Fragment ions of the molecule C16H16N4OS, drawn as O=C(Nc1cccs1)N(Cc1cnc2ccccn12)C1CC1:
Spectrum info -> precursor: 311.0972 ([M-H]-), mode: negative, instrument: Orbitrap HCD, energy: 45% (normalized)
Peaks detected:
[
1) 96.999:101
2) 117.045:999
3) 123.985:111
]
